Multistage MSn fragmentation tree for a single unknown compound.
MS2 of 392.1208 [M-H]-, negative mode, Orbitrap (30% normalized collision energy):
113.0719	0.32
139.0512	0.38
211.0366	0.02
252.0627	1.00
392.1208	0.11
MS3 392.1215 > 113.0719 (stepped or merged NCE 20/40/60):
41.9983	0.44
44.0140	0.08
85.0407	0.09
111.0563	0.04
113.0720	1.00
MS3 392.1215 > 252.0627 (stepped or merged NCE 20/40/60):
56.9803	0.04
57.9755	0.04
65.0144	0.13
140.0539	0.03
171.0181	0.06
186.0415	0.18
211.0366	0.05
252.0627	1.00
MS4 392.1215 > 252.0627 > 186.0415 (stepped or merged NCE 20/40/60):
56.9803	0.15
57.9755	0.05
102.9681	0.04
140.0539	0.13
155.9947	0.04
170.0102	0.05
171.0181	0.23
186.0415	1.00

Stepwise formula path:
C17H22N5O2S2- -(C12H13N3OS2)-> C5H9N2O-
C17H22N5O2S2- -(C6H8N2O2)-> C11H14N3S2-
FORMULA: C17H23N5O2S2
SMILES: Cc1nc(NC(=O)N2CCCC2C(N)=O)sc1-c1csc(C(C)(C)C)n1
